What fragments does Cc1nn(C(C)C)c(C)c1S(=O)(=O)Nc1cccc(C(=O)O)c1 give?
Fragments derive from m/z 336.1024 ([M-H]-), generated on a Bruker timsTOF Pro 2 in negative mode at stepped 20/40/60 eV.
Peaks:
91.0430, 6 = C6H5N- / 94.0540, 7 = C5H6N2- / 95.0621, 29 = C5H7N2- / 121.0770, 2 = C7H9N2- / 135.0333, 3 = C7H5NO2- / 137.1087, 29 = C8H13N2- / 158.0151, 9 = C5H6N2O2S- / 201.0700, 21 = C8H13N2O2S- / 216.0815, 3 = C8H14N3O2S- / 250.0667, 32 = C11H12N3O2S- / 292.1135, 20 = C14H18N3O2S- / 336.1032, 100 = C15H18N3O4S-
CCS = 177.8
